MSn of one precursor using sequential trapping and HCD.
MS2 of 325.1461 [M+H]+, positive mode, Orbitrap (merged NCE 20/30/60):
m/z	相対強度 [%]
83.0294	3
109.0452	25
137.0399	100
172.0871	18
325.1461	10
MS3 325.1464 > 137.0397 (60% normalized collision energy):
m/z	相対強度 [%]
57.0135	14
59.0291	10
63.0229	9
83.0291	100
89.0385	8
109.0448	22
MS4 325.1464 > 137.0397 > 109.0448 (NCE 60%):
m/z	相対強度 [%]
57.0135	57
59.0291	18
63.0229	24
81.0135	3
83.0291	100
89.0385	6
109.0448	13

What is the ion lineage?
C18H18FN4O+ -(C10H12N4)-> C8H6FO+ -(CO)-> C7H6F+
- What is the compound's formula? C18H17FN4O
- SMILES: c1(CCNC(=O)c2cccc(C)c2F)cnn(-c2ccccc2)n1
